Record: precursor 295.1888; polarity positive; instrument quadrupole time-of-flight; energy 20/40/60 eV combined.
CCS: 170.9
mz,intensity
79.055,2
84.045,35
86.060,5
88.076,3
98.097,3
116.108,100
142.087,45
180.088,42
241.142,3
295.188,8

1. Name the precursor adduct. [M+H]+
2. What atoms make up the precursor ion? C13H23N6O2+
3. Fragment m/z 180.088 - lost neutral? C6H13NO
4. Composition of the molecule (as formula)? C13H22N6O2
5. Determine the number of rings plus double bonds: 6
6. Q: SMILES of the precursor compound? CC1COCCCN1C(=O)NCc1nnnn1CC1CC1
